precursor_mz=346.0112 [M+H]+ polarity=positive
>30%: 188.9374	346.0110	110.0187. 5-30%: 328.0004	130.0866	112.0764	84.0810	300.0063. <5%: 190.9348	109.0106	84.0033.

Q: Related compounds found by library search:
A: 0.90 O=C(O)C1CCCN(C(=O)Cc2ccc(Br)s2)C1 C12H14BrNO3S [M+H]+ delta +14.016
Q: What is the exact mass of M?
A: 345.0034
Q: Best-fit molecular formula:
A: C13H16BrNO3S
Q: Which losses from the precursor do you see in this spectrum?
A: H2O (water) to 328.0004
Q: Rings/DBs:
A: 6
Q: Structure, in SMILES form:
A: CC(C(=O)N1CCCC(C(=O)O)C1)c1ccc(Br)s1
Q: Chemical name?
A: 1-[2-(5-bromothiophen-2-yl)propanoyl]piperidine-3-carboxylic acid
Q: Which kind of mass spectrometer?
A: Bruker timsTOF Pro 2
Q: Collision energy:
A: 20/40/60 eV combined
Q: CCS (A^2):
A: 166.6
